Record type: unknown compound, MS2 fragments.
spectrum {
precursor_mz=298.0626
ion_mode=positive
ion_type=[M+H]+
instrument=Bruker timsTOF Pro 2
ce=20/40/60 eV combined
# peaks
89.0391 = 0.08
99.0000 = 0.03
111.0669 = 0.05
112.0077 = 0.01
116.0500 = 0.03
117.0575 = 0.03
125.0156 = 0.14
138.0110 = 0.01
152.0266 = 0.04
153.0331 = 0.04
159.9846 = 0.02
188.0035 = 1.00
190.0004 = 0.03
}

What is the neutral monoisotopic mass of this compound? 297.0548
Q: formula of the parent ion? C12H14Cl2N5+
Annotated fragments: 188.0035 C8H8Cl2N+; 152.0266 C8H7ClN+; 125.0156 C7H6Cl+; 111.0669 C4H7N4+; 89.0391 C7H5+
How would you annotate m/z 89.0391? C7H5+
What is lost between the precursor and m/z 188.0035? C4H6N4
Fingerprint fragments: 125.0156 = chlorobenzyl
From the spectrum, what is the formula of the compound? C12H13Cl2N5
DBE: 8
Does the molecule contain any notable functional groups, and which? aniline nitrogen, benzene ring, aryl chloride
Elucidated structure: Cc1cc(Cl)c(NCc2nnnn2C2CC2)cc1Cl
